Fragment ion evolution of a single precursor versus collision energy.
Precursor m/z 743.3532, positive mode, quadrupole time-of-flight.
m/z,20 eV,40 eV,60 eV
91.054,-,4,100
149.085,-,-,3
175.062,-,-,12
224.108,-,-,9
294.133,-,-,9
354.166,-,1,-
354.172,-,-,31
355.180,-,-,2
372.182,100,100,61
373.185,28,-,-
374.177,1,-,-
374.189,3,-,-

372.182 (C22H22N5O+) rules the low-energy spectrum, and 91.054 (C7H7+) rules the high-energy one.
{"adduct": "[2M+H]+", "formula": "C22H21N5O", "smiles": "Cc1cccc(N(Cc2ccccc2)C(=O)c2nc3nc(C)cc(C)n3n2)c1"}
